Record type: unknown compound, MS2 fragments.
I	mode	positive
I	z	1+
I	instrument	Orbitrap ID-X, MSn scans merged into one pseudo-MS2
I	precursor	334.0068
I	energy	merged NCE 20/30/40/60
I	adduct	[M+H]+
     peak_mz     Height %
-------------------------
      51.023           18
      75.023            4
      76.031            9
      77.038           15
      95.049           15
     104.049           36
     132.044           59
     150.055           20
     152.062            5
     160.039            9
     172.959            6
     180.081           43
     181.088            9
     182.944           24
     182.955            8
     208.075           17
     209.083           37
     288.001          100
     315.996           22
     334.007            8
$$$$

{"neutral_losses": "CH2O2 (formic acid (or H2O + CO)) to 288.001", "formula": "C15H12BrNO3", "smiles": "Nc1c(CC(=O)O)cccc1C(=O)c1ccc(Br)cc1", "name": "Bromfenac"}
